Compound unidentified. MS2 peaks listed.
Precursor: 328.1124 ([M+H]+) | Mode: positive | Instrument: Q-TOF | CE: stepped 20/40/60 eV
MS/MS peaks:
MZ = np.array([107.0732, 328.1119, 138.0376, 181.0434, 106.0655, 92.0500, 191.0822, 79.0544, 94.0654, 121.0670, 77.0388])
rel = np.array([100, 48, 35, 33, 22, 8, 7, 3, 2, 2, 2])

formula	C17H17N3O2S
smiles	COc1cccc(Cc2nnc(SCc3cncc(C)c3)o2)c1
